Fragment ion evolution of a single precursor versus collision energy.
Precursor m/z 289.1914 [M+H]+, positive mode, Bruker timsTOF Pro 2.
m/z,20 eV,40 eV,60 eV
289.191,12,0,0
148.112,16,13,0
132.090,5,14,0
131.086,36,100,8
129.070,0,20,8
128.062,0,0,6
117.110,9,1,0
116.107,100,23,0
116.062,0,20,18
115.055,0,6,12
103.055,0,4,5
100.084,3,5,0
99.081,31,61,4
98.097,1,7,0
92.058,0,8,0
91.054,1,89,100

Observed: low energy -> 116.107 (C6H14NO+) base peak; high energy -> 91.054 (C7H7+) base peak.
Q: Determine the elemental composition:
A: C17H24N2O2
Q: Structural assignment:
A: CC(NC(=O)NC(c1ccccc1)C1CC1)C1CCCO1
